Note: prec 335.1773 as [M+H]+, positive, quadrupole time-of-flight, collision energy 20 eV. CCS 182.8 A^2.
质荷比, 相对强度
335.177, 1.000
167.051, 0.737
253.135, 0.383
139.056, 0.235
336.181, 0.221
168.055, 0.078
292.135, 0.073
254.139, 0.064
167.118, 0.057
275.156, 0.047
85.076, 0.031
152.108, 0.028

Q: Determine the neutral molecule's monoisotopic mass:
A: 334.1693
Q: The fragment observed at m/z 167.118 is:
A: C9H15N2O+
Q: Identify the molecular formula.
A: C18H23FN2O3
Q: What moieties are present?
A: ester; amide; methoxy; tertiary amine; benzene ring; piperazine; aryl fluoride
Q: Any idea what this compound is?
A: methyl 2-(4-cyclobutanecarbonylpiperazin-1-yl)-2-(4-fluorophenyl)acetate
Q: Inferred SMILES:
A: O=C(C1CCC1)N1CCN(C(C(=O)OC)c2ccc(F)cc2)CC1
